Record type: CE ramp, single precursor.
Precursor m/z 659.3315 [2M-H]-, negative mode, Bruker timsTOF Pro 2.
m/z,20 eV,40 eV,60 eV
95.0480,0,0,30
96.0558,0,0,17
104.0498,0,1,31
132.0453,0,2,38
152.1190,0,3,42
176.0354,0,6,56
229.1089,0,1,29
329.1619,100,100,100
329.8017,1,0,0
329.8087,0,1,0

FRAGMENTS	329.1619 C17H21N4O3-; 229.1089 C12H13N4O-; 176.0354 C9H6NO3-; 152.1190 C8H14N3-; 132.0453 C8H6NO-; 104.0498 C7H6N-; 96.0558 C4H6N3-
FORMULA	C17H22N4O3
SMILES	c1(C(=O)O)cccc(CNC(=O)Nc2cnn(C(C)CC)c2C)c1
